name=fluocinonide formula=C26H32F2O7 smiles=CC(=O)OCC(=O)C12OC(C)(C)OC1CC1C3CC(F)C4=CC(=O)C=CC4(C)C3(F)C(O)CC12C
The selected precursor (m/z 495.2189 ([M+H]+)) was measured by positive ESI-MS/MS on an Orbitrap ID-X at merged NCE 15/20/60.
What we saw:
Intense: 337.1444 [C18H22FO5+],121.0645 [C8H9O+],43.0177 [C2H3O+]. Moderate: 319.1339 [C18H20FO4+],291.1388 [C17H20FO3+],253.1225 [C17H17O2+],145.0646 [C10H9O+],101.0231 [C4H5O3+].
